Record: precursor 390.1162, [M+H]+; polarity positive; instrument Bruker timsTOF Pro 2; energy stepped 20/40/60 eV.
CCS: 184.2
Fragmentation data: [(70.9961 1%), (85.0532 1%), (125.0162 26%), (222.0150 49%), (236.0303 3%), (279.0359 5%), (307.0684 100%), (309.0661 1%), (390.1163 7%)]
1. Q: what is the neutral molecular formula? C18H20ClN5OS
2. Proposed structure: c1nc(C2COCCN2Cc2csc(Cc3ccc(Cl)cc3)n2)n(C)n1
